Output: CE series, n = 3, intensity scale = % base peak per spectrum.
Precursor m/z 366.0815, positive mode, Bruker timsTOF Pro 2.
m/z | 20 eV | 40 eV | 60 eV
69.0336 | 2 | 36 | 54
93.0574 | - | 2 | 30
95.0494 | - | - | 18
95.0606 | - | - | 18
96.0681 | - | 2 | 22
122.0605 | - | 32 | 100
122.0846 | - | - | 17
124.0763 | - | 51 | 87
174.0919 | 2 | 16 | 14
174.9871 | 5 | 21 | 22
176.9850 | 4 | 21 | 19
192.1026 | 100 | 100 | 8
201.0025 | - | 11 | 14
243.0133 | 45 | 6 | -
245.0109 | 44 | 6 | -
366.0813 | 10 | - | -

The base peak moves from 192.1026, C11H14NO2+, at the lowest energy to 122.0605, C7H8NO+, at the highest.
Adduct	[M+H]+
Fragments	243.0133 C9H12BrN2O+; 201.0025 C7H10BrN2+; 192.1026 C11H14NO2+; 174.9871 C5H8BrN2+; 174.0919 C11H12NO+; 124.0763 C7H10NO+; 122.0846 C7H10N2+; 122.0605 C7H8NO+
Formula	C16H20BrN3O2
Smiles	COc1ccc(NC(=O)CC(C)n2nc(C)c(Br)c2C)cc1
